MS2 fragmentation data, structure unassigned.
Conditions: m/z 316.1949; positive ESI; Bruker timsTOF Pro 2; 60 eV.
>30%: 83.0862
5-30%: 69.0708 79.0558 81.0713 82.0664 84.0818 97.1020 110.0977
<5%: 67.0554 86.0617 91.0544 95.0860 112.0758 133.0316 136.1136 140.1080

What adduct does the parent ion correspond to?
[M+H]+
What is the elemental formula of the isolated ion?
C16H30NO3S+
What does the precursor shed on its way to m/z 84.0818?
C11H20O3S
Write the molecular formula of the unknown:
C16H29NO3S
Compound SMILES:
CCCCC1CCC(C(=O)NCCC2CS(=O)(=O)C2)CC1
